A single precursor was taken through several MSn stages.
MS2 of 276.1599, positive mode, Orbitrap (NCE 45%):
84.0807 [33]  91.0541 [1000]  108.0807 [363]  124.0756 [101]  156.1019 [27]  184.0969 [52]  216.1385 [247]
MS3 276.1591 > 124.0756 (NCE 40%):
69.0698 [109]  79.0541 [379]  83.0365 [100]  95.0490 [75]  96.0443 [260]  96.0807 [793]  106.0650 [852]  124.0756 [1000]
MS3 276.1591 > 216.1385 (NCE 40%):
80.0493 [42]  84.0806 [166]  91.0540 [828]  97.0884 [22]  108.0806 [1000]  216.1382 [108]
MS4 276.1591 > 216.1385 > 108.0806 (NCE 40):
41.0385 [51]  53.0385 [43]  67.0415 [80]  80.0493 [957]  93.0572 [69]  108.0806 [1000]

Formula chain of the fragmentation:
C16H22NO3+ -(C9H12O2)-> C7H10NO+
C16H22NO3+ -(C2H4O2)-> C14H18NO+ -(C7H8O)-> C7H10N+
adduct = [M+H]+
formula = C16H21NO3
smiles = COC(=O)C12CCCN1CC(OCc1ccccc1)C2
